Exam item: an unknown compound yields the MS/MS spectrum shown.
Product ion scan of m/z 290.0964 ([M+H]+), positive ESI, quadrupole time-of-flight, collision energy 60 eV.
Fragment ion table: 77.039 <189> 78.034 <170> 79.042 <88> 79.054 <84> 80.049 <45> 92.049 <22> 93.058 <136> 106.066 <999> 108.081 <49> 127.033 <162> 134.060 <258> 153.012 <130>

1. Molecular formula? C14H15N3O2S
2. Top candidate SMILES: CCc1cnccc1C(=O)Nc1nc2c(s1)COCC2
